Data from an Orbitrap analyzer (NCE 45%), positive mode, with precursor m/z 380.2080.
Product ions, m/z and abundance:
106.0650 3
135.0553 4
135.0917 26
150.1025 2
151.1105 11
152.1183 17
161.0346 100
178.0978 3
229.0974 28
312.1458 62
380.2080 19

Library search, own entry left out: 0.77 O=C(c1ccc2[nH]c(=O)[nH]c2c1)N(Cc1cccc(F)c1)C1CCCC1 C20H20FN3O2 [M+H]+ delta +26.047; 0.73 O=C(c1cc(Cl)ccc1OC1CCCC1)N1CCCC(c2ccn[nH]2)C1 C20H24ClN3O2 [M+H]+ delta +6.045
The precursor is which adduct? [M+H]+
Q: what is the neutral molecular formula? C21H25N5O2
Give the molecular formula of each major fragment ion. 312.1458 C16H18N5O2+; 229.0974 C13H13N2O2+; 178.0978 C9H12N3O+; 161.0346 C8H5N2O2+; 152.1183 C8H14N3+; 151.1105 C8H13N3+; 135.0917 C8H11N2+; 135.0553 C7H7N2O+
Which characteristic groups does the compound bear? amide, benzene ring, pyridine, imidazole
2D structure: CN(C)c1cc(CNC(=O)c2ccc3c(c2)[nH]c(=O)n3C2CCCC2)ccn1
